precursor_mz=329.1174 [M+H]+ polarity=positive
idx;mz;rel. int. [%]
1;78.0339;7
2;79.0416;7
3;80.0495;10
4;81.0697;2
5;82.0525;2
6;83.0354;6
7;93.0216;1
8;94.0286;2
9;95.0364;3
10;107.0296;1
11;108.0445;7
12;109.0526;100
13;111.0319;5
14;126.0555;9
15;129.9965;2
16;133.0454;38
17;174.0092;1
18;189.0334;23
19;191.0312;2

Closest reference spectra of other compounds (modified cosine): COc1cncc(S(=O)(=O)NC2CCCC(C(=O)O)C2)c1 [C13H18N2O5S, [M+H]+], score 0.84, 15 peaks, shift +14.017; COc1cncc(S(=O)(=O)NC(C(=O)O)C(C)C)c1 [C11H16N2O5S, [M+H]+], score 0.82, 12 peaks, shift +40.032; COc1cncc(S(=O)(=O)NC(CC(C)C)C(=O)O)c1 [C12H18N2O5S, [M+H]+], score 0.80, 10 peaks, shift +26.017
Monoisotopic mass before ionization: 328.1093
Suggest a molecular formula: C14H20N2O5S
What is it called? 2-[1-(5-methoxypyridine-3-sulfonamido)cyclohexyl]acetic acid
Inferred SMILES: COc1cncc(S(=O)(=O)NC2(CC(=O)O)CCCCC2)c1
MS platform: Bruker timsTOF Pro 2
Which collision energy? 60 eV
Collision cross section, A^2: 174.0
